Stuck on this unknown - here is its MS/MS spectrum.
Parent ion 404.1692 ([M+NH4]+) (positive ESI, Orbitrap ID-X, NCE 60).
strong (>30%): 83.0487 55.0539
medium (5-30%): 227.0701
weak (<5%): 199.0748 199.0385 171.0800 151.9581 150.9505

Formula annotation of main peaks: 227.0701 C14H11O3+, 83.0487 C5H7O+, 55.0539 C4H7+. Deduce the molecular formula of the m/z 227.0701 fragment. C14H11O3+. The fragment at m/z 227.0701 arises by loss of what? C7H15NO4. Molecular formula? C21H22O7. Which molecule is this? DL-Praeruptorin A. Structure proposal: o1c(=O)ccc2ccc3c(c12)C(OC(C)=O)C(OC(=O)C(C)=CC)C(C)(C)O3.
